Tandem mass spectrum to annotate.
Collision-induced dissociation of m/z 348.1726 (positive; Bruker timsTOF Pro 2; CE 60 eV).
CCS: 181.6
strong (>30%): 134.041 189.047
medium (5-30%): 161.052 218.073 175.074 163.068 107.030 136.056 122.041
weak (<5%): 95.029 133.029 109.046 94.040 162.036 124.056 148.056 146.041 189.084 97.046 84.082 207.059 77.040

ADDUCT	[M+H]+
NEUTRAL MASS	347.1645
PRECURSOR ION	C18H23FN3O3+
FRAGMENTS	218.073 C11H9FN3O+, 189.047 C10H6FN2O+, 163.068 C9H8FN2+, 161.052 C9H6FN2+, 95.029 C6H4F+
DIAGNOSTIC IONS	109.046 = fluorobenzyl
FORMULA	C18H22FN3O3
RDBE	9
GROUPS	amide; methoxy; benzene ring; morpholine; imidazole; aryl fluoride
SMILES	c1(C(=O)N2CC(COC)OC(C)(C)C2)cncn1-c1ccc(F)cc1
